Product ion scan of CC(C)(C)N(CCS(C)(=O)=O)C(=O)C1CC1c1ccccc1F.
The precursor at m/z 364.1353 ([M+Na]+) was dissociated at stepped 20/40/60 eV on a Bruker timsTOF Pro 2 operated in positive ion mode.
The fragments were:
medium (5-30%): m/z 115.0546 [C9H7+],135.0612 [C9H8F+],145.0455,163.0562,262.1603 [C16H21FNO+],308.0730 [C13H16FNNaO3S+]
tall (30-100%): m/z 206.0978 [C12H13FNO+],364.1359 [C17H24FNNaO3S+]
CCS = 179.1
